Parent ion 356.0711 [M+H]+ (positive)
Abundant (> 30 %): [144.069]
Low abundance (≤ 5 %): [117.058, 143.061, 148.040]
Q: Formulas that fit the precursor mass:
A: C17H19ClFNS2 (+1.9 ppm), C17H13N3O4S (+3.2 ppm), C11H21ClF3NO2S2 (-4.5 ppm), C20H9F4NO (+5.1 ppm), C17H16ClF2NOS (+8.2 ppm); 118 CHNOPSFCl formulas within 10 ppm
Q: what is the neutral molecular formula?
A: C17H13N3O4S
Q: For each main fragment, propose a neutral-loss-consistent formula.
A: 144.069 C9H8N2+
Q: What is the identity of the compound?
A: 3-methyl-2-oxo-N-(quinolin-8-yl)-2,3-dihydro-1,3-benzoxazole-6-sulfonamide
Q: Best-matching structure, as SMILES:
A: Cn1c(=O)oc2cc(S(=O)(=O)Nc3cccc4cccnc34)ccc21
Q: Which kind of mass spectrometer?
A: Bruker timsTOF Pro 2
Q: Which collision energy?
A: 40 eV
Q: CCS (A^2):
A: 180.4
